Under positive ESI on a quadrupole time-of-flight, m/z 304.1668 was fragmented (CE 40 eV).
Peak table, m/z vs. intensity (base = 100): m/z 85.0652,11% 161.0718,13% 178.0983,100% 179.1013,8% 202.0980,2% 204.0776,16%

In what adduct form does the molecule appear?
[M+H]+
Best-fit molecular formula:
C16H21N3O3
Annotated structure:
O=C(CC1CCCCO1)Nc1ccc(N2CCCC2=O)cn1
